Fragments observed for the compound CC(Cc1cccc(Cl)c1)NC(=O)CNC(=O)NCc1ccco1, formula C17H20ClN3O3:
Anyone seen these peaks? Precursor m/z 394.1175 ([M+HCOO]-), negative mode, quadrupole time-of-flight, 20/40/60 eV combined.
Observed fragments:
225.080: 1000 C11H14ClN2O- | 348.112: 632 C17H19ClN3O3- | 125.017: 557 C7H6Cl- | 196.073: 185 C8H10N3O3- | 251.059: 68 C12H12ClN2O2-
